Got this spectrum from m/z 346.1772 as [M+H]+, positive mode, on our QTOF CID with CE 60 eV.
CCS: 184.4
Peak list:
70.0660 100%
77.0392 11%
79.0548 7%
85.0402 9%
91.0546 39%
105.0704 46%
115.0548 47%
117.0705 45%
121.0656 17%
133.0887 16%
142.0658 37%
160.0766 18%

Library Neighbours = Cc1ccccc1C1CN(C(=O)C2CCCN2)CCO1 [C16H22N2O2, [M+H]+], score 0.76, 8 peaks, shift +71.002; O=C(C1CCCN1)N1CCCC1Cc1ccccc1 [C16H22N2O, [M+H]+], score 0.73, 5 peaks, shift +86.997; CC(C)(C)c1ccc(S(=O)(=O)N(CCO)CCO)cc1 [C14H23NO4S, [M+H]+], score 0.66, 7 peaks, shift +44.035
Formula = C18H23N3O4
Diagnostic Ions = 77.0392 = phenyl
Smiles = COC(=O)C(C)(CNC(=O)N1CC(=O)N(C2CC2)C1)c1ccccc1
Name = methyl 3-[(3-cyclopropyl-4-oxoimidazolidine-1-carbonyl)amino]-2-methyl-2-phenylpropanoate
